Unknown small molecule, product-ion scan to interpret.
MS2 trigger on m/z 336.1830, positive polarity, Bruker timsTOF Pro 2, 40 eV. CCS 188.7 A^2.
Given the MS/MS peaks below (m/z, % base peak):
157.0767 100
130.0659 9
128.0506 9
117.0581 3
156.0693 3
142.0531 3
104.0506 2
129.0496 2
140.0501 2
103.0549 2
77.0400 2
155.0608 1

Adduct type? [M+H]+. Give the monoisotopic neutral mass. 335.1746. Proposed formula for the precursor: C19H22N5O+. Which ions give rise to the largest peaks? 157.0767 C10H9N2+, 130.0659 C9H8N+, 128.0506 C9H6N+, 117.0581 C8H7N+. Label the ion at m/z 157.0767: C10H9N2+. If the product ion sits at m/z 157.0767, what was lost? C9H13N3O. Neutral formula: C19H21N5O. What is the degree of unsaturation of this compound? 12. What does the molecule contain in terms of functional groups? aniline nitrogen, benzene ring, pyridine, morpholine, pyrazole. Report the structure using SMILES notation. c1ccc(-n2cc(CNc3cccnc3N3CCOCC3)cn2)cc1.
